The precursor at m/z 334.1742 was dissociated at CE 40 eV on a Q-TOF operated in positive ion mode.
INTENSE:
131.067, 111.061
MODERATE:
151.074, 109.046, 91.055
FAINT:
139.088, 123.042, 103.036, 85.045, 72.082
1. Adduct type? [M+H]+
2. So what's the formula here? C15H22F3N3O2
3. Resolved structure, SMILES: C(=O)(NC(c1nc(C)no1)C(C)C)C1CCCC(C(F)(F)F)C1
